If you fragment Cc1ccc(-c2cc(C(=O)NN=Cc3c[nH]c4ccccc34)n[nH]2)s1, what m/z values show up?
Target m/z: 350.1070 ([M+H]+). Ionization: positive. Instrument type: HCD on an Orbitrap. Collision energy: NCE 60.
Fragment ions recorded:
ms2 = {
    91.0540: 15,
    111.0261: 15,
    116.0493: (58, "C8H6N+"),
    135.0262: 39,
    136.0215: 33,
    143.0603: (98, "C9H7N2+"),
    191.0275: (12, "C9H7N2OS+"),
    209.0382: 100
}
